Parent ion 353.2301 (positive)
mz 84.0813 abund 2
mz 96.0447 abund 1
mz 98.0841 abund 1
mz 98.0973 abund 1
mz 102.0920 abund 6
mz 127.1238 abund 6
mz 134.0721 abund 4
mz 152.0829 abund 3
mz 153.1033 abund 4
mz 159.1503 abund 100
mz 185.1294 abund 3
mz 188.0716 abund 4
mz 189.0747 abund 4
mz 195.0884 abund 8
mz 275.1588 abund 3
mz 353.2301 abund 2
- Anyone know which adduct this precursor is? [M+H]+
- Provide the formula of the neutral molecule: C16H28N6O3
- Assign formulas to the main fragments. 195.0884 C8H11N4O2+; 159.1503 C8H19N2O+; 127.1238 C7H15N2+
- Precursor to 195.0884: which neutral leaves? C8H18N2O
- Give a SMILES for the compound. C1CN(CCOC)C(C)CN1C(=O)NCc1nnc(C2CCCO2)[nH]1
- MS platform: Bruker timsTOF Pro 2
- Which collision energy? 20/40/60 eV combined
- CCS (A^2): 187.1
